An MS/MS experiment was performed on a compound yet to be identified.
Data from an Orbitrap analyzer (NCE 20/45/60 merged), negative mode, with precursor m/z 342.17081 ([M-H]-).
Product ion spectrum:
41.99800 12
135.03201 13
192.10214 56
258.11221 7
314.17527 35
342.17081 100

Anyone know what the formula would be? C20H25NO4. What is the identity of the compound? butyl 4-(5-methyl-1,3-dioxooctahydro-2H-isoindol-2-yl)benzoate. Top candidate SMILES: CCCCOC(=O)c1ccc(N2C(=O)C3CCC(C)CC3C2=O)cc1.
